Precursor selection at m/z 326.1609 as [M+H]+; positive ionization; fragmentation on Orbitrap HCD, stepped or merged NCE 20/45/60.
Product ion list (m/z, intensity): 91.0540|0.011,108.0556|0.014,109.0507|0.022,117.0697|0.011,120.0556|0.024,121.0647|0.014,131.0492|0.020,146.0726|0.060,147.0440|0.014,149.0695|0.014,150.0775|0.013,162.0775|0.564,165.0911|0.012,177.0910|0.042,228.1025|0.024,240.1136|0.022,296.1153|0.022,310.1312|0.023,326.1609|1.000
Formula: C17H19N5O2
Fragments: 177.0910 C11H13O2+, 162.0775 C7H8N5+, 146.0726 C10H10O+
Smiles: COc1cc2c(cc1OC)CN(c1cc(C)nc3ncnn13)CC2
